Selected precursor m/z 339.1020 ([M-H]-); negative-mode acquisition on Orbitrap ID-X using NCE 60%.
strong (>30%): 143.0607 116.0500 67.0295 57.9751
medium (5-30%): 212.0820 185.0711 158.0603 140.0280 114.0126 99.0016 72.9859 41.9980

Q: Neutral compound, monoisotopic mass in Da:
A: 340.1106
Q: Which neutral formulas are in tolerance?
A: C17H17N4O2P (+1.1 ppm), C15H17F5O3 (-1.5 ppm), C7H20Cl2F2N8O (-3.7 ppm), C16H16N6OS (-4.0 ppm), C10H15F3N6O4 (-4.1 ppm); 42 CHNOPSFCl formulas within 5 ppm
Q: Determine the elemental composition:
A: C16H16N6OS
Q: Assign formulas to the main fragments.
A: 143.0607 C9H7N2-, 116.0500 C8H6N-, 67.0295 C3H3N2-
Q: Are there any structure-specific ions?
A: 41.9980 = cyanate
Q: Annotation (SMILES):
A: Cc1nnc(N2CC(NC(=O)c3cccc(-n4cccn4)c3)C2)s1
